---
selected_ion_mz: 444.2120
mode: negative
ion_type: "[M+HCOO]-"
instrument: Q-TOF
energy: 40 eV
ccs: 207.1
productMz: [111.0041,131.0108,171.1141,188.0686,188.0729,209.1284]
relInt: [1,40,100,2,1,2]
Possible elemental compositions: C20H28F3N3O2 (+1.1 ppm), C23H27F2N3O (+4.0 ppm), C14H31ClFN7O3 (-5.8 ppm); 64 CHNOPSFCl formulas within 10 ppm. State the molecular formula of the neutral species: C20H28F3N3O2. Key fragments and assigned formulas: 171.1141 C8H15N2O2-; 131.0108 C6H2F3-. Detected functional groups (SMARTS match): tertiary amine; urea; benzene ring; pyrrolidine; aryl fluoride. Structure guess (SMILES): CCN1CCC(NC(=O)NCC2CCOC2(C)C)C1c1cc(F)c(F)c(F)c1.
